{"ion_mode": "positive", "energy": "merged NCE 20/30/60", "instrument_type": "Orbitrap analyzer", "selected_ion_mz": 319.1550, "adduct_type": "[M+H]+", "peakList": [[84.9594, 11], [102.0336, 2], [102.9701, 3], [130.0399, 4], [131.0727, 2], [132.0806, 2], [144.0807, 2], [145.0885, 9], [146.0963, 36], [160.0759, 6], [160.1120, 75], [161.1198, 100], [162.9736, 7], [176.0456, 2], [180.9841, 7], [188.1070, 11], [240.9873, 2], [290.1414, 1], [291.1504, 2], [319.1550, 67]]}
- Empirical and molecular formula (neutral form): C19H18N4O
- Write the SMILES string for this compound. Cc1cc(C)c2c(c1)CCCN2C(=O)c1nnc2ccccc2n1
